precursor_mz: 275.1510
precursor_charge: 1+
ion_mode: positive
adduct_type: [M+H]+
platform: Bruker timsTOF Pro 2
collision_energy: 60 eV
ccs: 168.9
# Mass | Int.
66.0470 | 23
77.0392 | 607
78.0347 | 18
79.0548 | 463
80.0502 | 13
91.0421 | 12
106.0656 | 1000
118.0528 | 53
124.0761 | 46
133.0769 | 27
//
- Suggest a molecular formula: C14H18N4O2
- Major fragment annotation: 118.0528 C7H6N2+, 106.0656 C7H8N+, 77.0392 C6H5+
- Calc. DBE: 8
- Inferred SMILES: CCc1ccnc(C(=O)NC(C)(C)c2noc(C)n2)c1
